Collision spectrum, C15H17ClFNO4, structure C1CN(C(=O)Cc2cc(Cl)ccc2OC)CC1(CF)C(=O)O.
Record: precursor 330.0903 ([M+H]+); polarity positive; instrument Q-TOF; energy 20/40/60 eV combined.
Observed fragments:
large, >30%: 110.0612, 125.0160, 148.0779 [C6H11FNO2+], 155.0269, 330.0905 [C15H18ClFNO4+] | medium, 5-30%: 89.0393 [C4H6FO+], 91.0549 [C4H8FO+], 99.0005, 127.0320 | small, <5%: 83.0497 [C5H7O+], 99.0448 [C5H7O2+], 128.0716 [C6H10NO2+], 153.0223 [C7H4FNO2+]
CCS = 173.0
